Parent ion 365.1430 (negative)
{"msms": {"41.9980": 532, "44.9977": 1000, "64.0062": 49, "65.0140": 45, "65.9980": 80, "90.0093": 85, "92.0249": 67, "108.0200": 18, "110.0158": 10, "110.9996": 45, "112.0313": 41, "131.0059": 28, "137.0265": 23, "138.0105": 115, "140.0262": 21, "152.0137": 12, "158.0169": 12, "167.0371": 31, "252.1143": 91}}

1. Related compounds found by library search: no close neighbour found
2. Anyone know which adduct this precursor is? [M+HCOO]-
3. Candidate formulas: C16H18F2N4O (-0.2 ppm), C11H16N10O2 (-3.0 ppm), C11H18F6N4 (+3.8 ppm), C9H15F3N10 (+4.6 ppm), C13H24F4O2S (+4.6 ppm); 19 CHNOPSFCl formulas within 5 ppm
4. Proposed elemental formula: C16H18F2N4O
5. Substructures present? urea; benzene ring; pyrazole
6. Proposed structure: Cc1ccccc1CC1CN(C(=O)Nc2cnn(C(F)F)c2)C1
7. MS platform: Orbitrap ID-X
8. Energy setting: NCE 60
